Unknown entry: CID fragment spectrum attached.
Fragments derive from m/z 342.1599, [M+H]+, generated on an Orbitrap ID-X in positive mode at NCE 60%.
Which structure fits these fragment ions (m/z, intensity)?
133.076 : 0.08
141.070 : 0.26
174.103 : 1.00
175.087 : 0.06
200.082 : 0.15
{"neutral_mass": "341.1528", "precursor_ion": "C22H20N3O+", "fragments": "200.082 C11H10N3O+; 174.103 C10H12N3+; 141.070 C11H9+", "formula": "C22H19N3O", "rdbe": "15", "groups": "amide; benzene ring", "smiles": "c1(C)nc2cc(NC(=O)Cc3cccc4ccccc34)ccc2nc1C"}
